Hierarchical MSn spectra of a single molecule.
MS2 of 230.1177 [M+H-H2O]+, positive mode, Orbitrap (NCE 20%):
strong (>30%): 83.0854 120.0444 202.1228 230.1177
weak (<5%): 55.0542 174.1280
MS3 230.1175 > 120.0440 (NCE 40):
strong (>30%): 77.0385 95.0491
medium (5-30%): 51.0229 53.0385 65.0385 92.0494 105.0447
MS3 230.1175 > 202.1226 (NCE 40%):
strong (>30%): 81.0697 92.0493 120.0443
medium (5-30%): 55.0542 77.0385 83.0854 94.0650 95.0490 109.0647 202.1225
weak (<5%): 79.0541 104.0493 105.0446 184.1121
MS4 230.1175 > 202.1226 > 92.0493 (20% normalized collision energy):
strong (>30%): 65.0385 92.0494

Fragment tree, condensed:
C14H16NO2+ -(C7H10O)-> C7H6NO+
C14H16NO2+ -(CO)-> C13H16NO+ -(C7H10O)-> C6H6N+
Formula:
C14H17NO3
In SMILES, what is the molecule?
O=C(O)C1CCCCC1C(=O)Nc1ccccc1
Substance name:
2-(phenylcarbamoyl)cyclohexane-1-carboxylic Acid
